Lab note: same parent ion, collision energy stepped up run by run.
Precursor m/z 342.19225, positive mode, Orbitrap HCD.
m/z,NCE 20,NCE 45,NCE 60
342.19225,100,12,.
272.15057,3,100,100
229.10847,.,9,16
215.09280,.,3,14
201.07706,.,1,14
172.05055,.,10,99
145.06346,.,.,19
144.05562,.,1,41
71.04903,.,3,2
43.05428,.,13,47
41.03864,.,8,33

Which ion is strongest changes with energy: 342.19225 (C18H24N5O2+) at the low end, 272.15057 (C14H18N5O+) at the high end.
- Adduct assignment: [M+H]+
- Annotate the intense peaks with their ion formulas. 272.15057 C14H18N5O+, 229.10847 C12H13N4O+, 215.09280 C11H11N4O+, 201.07706 C10H9N4O+, 172.05055 C9H6N3O+, 145.06346 C8H7N3+, 144.05562 C8H6N3+, 43.05428 C3H7+
- What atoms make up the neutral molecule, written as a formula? C18H23N5O2
- Proposed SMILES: CC(C)C(=O)N1CCCN(C(=O)c2ccnc(-n3ccnc3)c2)CC1
